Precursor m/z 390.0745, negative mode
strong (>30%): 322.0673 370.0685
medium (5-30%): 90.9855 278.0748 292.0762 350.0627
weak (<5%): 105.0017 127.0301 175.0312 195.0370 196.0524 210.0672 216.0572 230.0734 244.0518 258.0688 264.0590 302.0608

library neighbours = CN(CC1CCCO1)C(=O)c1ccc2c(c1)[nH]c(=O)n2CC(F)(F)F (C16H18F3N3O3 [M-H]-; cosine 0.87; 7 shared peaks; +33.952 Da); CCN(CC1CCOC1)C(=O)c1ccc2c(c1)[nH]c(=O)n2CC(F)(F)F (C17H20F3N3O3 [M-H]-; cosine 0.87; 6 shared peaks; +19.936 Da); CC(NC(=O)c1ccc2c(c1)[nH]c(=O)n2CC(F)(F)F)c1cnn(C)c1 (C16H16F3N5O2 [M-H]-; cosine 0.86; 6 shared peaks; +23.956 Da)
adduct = [M-H]-
neutral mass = 391.0814
candidate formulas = C15H16F3N3O4S (+1.1 ppm), C10H20ClFN5O6P (-1.5 ppm), C11H15FN7O6P (+3.1 ppm), C13H18FN5O4S2 (+8.6 ppm); 170 CHNOPSFCl formulas within 10 ppm
formula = C15H16F3N3O4S
fragments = 370.0685 C15H14F2N3O4S-; 350.0627 C15H13FN3O4S-; 302.0608 C14H12N3O3S-; 292.0762 C13H14N3O3S-; 278.0748 C13H10F2N3O2-; 210.0672 C12H8N3O-; 127.0301 C8H3N2-; 90.9855 C2H3O2S-
neutral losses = FH (hydrogen fluoride) to 370.0685
smiles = CC1CN(C(=O)c2ccc3[nH]c(=O)n(CC(F)(F)F)c3c2)CCS1(=O)=O
instrument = Bruker timsTOF Pro 2
collision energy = 40 eV
ccs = 185.0
